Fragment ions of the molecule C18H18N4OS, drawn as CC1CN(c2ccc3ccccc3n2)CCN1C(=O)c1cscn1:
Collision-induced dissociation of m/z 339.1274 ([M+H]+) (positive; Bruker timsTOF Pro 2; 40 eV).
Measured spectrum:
-----
111.002 <0.44>
111.986 <0.90>
128.049 <0.06>
144.069 <0.06>
155.028 <1.00>
169.043 <0.09>
171.092 <0.21>
185.108 <0.54>
195.060 <0.07>
211.124 <0.17>
282.070 <0.08>
321.118 <0.07>
-----
Collision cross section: 174.8
